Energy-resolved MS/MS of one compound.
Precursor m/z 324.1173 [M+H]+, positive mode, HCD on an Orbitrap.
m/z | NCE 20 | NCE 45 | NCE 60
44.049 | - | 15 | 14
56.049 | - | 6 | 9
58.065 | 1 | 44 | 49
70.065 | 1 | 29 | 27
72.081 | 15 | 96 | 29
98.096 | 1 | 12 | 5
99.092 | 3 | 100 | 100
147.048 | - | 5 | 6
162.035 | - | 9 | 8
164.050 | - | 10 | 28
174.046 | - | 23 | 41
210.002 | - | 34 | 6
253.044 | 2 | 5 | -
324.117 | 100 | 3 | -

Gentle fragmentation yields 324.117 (C15H19FN3O2S+) as the main ion, while stronger fragmentation makes 99.092 (C5H11N2+) the main ion.
1. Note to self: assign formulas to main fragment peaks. 210.002 C9H5FNO2S+; 99.092 C5H11N2+; 98.096 C6H12N+; 72.081 C4H10N+; 70.065 C4H8N+; 58.065 C3H8N+; 44.049 C2H6N+
2. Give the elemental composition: C15H18FN3O2S
3. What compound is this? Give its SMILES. CC1CNCCCN1S(=O)(=O)c1cccc2cncc(F)c12
4. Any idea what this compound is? Ripasudil
